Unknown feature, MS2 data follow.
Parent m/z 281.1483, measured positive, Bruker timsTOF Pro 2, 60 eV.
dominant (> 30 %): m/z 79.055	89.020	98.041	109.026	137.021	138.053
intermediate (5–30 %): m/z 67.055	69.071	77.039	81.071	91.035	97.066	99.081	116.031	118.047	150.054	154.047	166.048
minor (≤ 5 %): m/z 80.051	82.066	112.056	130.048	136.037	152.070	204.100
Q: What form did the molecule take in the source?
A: [M+H]+
Q: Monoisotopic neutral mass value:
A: 280.1399
Q: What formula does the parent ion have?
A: C12H20F3N2O2+
Q: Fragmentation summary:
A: 166.048 C6H7F3NO+; 138.053 C5H7F3N+; 137.021 C5H4F3O+; 109.026 C4H4F3+; 99.081 C6H11O+; 91.035 C4H5F2+; 89.020 C4H3F2+; 81.071 C6H9+
Q: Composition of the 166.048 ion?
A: C6H7F3NO+
Q: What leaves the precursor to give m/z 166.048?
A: C6H13NO
Q: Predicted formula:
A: C12H19F3N2O2
Q: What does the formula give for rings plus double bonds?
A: 3
Q: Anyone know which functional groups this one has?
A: amide, tertiary amine, pyrrolidine, trifluoromethyl
Q: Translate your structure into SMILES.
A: NC(=O)C1CN(CC2CCOCC2)CC1C(F)(F)F
Q: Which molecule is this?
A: (3S,4S)-1-[(oxan-4-yl)methyl]-4-(trifluoromethyl)pyrrolidine-3-carboxamide
